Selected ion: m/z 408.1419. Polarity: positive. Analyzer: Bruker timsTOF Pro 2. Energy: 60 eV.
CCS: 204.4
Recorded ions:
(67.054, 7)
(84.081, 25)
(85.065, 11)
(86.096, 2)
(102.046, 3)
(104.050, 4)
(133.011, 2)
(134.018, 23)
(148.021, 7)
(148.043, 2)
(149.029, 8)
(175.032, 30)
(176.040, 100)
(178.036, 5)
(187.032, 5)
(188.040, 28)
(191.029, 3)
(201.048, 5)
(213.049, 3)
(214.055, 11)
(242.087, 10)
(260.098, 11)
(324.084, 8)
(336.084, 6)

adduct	[M+H]+
formula	C19H25N3O3S2
smiles	O=S(=O)(c1ccc(-c2csc(NCC3CCCO3)n2)cc1)N1CCCCC1
